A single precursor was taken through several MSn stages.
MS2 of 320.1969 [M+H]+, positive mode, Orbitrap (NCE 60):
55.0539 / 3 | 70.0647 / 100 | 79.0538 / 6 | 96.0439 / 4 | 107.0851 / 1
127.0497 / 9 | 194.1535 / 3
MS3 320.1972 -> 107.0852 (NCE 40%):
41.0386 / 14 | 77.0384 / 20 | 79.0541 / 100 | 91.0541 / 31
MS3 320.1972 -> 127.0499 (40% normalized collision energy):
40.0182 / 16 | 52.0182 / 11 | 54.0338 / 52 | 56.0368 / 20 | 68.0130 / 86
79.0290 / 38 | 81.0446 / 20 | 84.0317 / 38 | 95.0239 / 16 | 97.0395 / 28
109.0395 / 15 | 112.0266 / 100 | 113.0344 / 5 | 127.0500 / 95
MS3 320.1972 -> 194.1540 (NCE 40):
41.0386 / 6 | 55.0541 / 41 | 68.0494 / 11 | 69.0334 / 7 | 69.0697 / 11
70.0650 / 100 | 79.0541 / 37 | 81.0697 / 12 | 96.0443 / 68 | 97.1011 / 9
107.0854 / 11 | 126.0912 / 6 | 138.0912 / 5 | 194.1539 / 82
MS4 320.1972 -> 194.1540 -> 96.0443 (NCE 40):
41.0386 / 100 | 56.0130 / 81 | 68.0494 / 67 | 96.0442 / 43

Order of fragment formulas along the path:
C17H26N3O3+ -(C9H15N3O3)-> C8H11+
C17H26N3O3+ -(C12H19NO)-> C5H7N2O2+
C17H26N3O3+ -(C5H6N2O2)-> C12H20NO+ -(C7H14)-> C5H6NO+
1. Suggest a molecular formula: C17H25N3O3
2. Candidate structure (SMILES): COc1nccnc1OC1CCN(C(=O)CCC2CCCC2)C1
